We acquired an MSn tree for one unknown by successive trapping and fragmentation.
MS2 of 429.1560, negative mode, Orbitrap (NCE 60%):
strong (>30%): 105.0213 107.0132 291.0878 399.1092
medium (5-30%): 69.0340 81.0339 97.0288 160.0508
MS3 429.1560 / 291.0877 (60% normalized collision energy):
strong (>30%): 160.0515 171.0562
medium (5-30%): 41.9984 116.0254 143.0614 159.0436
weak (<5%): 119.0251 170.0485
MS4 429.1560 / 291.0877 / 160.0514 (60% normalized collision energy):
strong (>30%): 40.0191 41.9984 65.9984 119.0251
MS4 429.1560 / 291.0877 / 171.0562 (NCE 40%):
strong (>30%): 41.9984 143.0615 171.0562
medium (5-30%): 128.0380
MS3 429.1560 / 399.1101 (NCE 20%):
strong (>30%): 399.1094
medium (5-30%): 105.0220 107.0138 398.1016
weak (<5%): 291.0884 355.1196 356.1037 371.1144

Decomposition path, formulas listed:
C24H21N4O4-, minus C8H10O2 gives C16H11N4O2-, minus C8H5NO gives C8H6N3O-
C24H21N4O4-, minus C2H6 gives C22H15N4O4-
Adduct: [M-H]-
Formula: C24H22N4O4
Smiles: c1(OC)ccc(C(=O)Nc2ccc(-n3c(C)nc4ncccc4c3=O)cc2C)cc1OC
